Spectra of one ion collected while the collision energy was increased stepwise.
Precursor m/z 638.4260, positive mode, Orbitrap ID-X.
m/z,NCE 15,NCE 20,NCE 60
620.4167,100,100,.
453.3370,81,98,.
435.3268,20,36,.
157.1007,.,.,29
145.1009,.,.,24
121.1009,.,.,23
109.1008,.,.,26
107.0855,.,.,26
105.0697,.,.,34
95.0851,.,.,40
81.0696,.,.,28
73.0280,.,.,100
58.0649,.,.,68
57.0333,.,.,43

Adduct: [M+NH4]+
Formula: C35H56O9
Name: Cimigenol 3-O-beta-D-xylopyranoside
Smiles: CC1CC2OC3(OC2C(C)(C)O)C1C1(C)CCC24CC25CCC(OC2OCC(O)C(O)C2O)C(C)(C)C5CCC4C1(C)C3O
